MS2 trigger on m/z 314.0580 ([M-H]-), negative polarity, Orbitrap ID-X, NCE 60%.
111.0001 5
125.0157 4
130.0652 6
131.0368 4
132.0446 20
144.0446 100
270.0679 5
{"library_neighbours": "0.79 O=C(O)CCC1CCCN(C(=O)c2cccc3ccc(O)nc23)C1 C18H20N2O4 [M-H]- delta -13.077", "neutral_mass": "315.0662", "formula": "C17H14ClNO3", "fragments": "270.0679 C16H13ClNO-; 144.0446 C9H6NO-; 132.0446 C8H6NO-; 131.0368 C8H5NO-; 130.0652 C9H8N-; 125.0157 C7H6Cl-; 111.0001 C6H4Cl-", "rdbe": "11", "smiles": "O=C(O)CN1C(=O)C(Cc2ccc(Cl)cc2)c2ccccc21"}
